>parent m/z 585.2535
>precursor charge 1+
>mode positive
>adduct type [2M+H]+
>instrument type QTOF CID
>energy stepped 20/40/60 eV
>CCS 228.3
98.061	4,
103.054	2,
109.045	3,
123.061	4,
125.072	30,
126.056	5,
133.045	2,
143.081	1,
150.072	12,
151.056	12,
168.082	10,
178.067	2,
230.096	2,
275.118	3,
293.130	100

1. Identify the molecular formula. C15H17FN2O3
2. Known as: N-[3-(2-fluorophenyl)oxetan-3-yl]-2-oxopiperidine-4-carboxamide
3. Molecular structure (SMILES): C1CNC(=O)CC1C(=O)NC1(c2ccccc2F)COC1
